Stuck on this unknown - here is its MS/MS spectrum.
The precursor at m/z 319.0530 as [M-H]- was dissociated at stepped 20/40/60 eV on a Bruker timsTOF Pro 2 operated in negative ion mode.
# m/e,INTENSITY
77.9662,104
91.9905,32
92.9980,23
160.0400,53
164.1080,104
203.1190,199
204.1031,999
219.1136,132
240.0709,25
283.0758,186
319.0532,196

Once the [M-H]- adduct is accounted for, M = 319.0530 + 1.0073 = 320.0603 Da.
For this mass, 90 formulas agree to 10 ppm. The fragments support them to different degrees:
C11H15ClFN4O2P -0.8 ppm, 67%
C8H18FN2O6PS -1.4 ppm, 62%
C12H17ClN2O4S +1.6 ppm, 93%
C10H19ClF2N2OS2 +2.3 ppm, 65%
Fragments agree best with C12H17ClN2O4S, which has 5 rings plus double bonds and a +1.6 ppm error.
Product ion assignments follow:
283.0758 C12H15N2O4S-, loss of hydrogen chloride (ClH)
204.1031 C12H14NO2-, loss of ClH2NO2S
160.0400 C9H6NO2-, loss of C3H10ClNO2S
77.9662 NO2S-, loss of C12H16ClNO2
Which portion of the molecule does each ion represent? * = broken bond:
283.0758 *c1oc(C(=O)N2CCC(C)C2CC)cc1S(N)(=O)=O
204.1031 *c1cc(C(=O)N2CCC(C)C2CC)oc1*
77.9662 *S(N)(=O)=O
Record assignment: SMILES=c1(Cl)oc(C(=O)N2CCC(C)C2CC)cc1S(N)(=O)=O; formula=C12H17ClN2O4S
